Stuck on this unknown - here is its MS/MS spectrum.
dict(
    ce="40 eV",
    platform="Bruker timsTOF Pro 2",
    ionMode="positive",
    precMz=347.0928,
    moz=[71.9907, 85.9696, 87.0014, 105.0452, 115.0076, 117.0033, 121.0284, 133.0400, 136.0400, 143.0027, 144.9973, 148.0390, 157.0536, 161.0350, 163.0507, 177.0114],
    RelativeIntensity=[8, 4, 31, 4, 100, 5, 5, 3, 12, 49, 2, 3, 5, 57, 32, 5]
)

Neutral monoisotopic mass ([M+H]+): 347.0928 - 1.0073 = 346.0855 Da
Within 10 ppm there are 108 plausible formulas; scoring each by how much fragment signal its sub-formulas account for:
C11H15FN6O4S -1.2 ppm, 100%
C14H14N6O3S +2.1 ppm, 100%
C12H19N4O4PS -2.7 ppm, 100%
Equal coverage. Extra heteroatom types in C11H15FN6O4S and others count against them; C14H14N6O3S stands (+2.1 ppm, RDBE 11).
Annotated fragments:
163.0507 C8H7N2O2+, loss of C6H8N4OS
161.0350 C8H5N2O2+, loss of C6H10N4OS
157.0536 C5H9N4S+, loss of C9H6N2O3
115.0076 C2H3N4S+, loss of C12H12N2O3
87.0014 C2H3N2S+, loss of C12H12N4O3
Substructure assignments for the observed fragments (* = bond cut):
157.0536 *CSc1nnnn1C(C)C
115.0076 *CSc1nnnn1*
Spectrum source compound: CC(C)n1nnnc1SCc1nc(-c2ccc3c(c2)OCO3)no1, C14H14N6O3S.
